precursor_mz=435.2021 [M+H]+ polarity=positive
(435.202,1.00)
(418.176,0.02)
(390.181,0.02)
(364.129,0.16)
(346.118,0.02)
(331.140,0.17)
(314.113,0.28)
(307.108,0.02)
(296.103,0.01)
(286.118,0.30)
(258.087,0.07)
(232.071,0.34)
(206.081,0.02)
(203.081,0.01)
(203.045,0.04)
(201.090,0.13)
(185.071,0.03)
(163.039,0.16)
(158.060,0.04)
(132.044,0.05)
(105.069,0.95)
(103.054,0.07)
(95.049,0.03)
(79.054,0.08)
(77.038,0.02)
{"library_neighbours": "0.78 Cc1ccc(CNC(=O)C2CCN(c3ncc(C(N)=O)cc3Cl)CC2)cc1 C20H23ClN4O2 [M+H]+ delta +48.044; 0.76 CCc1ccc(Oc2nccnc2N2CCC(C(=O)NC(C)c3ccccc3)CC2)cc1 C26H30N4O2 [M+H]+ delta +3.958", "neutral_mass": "434.1954", "formula": "C24H26N4O4", "smiles": "COC(=O)c1ccc2c(=O)n(CCc3ccccc3)c(N3CCC(C(N)=O)CC3)nc2c1", "name": "METHYL 2-(4-CARBAMOYLPIPERIDIN-1-YL)-4-OXO-3-(2-PHENYLETHYL)-3,4-DIHYDROQUINAZOLINE-7-CARBOXYLATE", "instrument": "Orbitrap ID-X", "collision_energy": "NCE 20/45/60 merged"}
